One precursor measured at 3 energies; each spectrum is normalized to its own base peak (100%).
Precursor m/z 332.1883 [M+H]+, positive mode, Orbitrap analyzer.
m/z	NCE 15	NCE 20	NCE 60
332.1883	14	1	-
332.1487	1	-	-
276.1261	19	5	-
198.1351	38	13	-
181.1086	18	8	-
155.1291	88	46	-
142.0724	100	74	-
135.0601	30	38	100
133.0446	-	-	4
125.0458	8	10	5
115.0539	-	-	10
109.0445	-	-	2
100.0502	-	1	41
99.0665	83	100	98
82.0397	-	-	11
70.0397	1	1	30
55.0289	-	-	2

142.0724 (C4H8N5O+) dominates at low energy and 135.0601 (C9H8F+) at high energy.
FRAGMENTS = 276.1261 C13H15FN5O+, 198.1351 C8H16N5O+, 181.1086 C8H13N4O+, 155.1291 C7H15N4+, 142.0724 C4H8N5O+, 135.0601 C9H8F+, 115.0539 C9H7+, 99.0665 C3H7N4+
FORMULA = C17H22FN5O
SMILES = CC(C)(C)n1ncnc1CNC(=O)NC1CCc2cc(F)ccc21
